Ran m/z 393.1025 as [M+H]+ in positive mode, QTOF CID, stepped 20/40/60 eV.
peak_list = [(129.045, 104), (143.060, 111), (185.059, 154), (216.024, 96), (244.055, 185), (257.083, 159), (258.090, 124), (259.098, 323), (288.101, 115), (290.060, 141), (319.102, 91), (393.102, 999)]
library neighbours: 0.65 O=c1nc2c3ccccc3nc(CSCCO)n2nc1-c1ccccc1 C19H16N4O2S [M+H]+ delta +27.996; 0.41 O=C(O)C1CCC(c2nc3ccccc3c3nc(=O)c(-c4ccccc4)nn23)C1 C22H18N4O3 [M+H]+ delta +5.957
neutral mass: 392.0943
formula: C20H16N4O3S
fragments: 319.102 C18H15N4S+; 259.098 C16H11N4+; 257.083 C16H9N4+
smiles: CC(SCc1nc2ccccc2c2nc(=O)c(-c3ccccc3)nn12)C(=O)O
name: 2-[({2-oxo-3-phenyl-2H-[1,2,4]triazino[2,3-c]quinazolin-6-yl}methyl)sulfanyl]propanoic acid
